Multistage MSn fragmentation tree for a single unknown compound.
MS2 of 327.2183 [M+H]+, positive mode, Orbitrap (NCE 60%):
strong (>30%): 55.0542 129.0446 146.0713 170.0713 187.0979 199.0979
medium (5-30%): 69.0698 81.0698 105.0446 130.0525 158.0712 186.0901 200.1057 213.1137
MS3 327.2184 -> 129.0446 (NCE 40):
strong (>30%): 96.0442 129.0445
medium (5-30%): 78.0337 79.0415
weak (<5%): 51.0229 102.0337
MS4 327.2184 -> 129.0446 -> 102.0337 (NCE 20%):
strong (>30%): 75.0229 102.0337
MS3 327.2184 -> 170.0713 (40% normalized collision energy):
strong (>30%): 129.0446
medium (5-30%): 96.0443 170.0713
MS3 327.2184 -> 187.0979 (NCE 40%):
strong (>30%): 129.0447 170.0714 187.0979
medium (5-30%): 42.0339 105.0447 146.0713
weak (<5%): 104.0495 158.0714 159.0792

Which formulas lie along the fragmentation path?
C19H27N4O+ -(C11H22N2O)-> C8H5N2+ -(CHN)-> C7H4N+
C19H27N4O+ -(C9H19NO)-> C10H8N3+
C19H27N4O+ -(C9H16O)-> C10H11N4+
Molecular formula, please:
C19H26N4O
SMILES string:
Cc1nc(NCCC2CC(C)OC(C)C2)cc(-c2ccccn2)n1
